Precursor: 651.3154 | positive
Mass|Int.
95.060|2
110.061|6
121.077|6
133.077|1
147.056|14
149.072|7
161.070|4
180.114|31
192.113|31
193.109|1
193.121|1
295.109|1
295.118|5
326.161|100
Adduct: [2M+H]+
Formula: C17H19N5O2
Rdbe: 11
Smiles: CN1C(=O)CC(CNc2nc3ccccc3o2)C1c1cnn(C)c1
Instrument: Bruker timsTOF Pro 2
Collision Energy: stepped 20/40/60 eV
Ccs: 256.9
